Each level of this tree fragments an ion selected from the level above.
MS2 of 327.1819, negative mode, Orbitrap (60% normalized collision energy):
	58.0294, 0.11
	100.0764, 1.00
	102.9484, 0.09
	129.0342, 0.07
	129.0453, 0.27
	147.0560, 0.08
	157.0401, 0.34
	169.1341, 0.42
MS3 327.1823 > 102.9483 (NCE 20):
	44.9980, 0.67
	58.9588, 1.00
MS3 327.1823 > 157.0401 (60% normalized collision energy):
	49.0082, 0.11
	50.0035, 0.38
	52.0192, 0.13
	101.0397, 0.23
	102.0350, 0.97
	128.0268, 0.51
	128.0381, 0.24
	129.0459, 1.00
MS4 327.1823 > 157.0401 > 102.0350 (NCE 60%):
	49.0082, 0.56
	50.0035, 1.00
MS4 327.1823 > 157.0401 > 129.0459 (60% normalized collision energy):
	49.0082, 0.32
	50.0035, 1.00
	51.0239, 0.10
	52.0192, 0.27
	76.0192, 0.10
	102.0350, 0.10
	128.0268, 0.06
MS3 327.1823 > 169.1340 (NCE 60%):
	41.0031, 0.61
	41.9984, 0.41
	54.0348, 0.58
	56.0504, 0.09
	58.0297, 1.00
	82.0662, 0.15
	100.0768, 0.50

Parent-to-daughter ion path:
C18H23N4O2- -(C9H18N2O)-> C9H5N2O- -(C2HNO)-> C7H4N-
C18H23N4O2- -(C9H18N2O)-> C9H5N2O- -(CO)-> C8H5N2-
C18H23N4O2- -(C9H6N2O)-> C9H17N2O-
1. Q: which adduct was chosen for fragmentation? [M-H]-
2. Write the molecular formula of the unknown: C18H24N4O2
3. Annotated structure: N(CCC)C(=O)C1CCCN(C(=O)Cc2ccc3cn[nH]c3c2)C1
